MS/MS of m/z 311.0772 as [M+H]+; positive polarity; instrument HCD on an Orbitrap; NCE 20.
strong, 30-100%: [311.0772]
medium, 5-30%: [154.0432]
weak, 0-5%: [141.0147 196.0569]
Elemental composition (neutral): C13H12F2N4OS. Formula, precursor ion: C13H13F2N4OS+. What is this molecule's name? 2,6-Difluoro-N-[1-(5-methyl-1,3,4-thiadiazol-2-yl)azetidin-3-yl]benzamide. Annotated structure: Cc1nnc(N2CC(NC(=O)c3c(F)cccc3F)C2)s1.
